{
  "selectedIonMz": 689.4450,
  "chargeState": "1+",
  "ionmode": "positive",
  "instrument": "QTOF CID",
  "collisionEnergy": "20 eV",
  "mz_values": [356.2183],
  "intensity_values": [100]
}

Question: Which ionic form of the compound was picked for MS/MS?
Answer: [2M+Na]+
Question: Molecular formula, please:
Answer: C16H27N7O
Question: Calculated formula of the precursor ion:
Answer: C32H54N14NaO2+
